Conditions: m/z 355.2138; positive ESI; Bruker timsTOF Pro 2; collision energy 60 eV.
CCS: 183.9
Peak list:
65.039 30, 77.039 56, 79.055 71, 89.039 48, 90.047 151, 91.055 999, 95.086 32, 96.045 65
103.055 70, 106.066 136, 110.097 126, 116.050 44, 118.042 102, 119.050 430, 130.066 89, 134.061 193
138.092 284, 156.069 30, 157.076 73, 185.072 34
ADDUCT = [M+H]+
NEUTRAL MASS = 354.2056
PRECURSOR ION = C20H27N4O2+
FRAGMENTS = 138.092 C8H12NO+, 119.050 C8H7O+, 91.055 C7H7+
DIAGNOSTIC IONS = 91.055 = benzyl/tropylium
FORMULA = C20H26N4O2
RDBE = 10
GROUPS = amide; lactam; benzene ring; imidazole
SMILES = CC(C)(C)C1NC(=O)CCC1NC(=O)c1cccc(Cn2ccnc2)c1
NAME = N-[(2S,3R)-2-tert-butyl-6-oxopiperidin-3-yl]-3-[(1H-imidazol-1-yl)methyl]benzamide
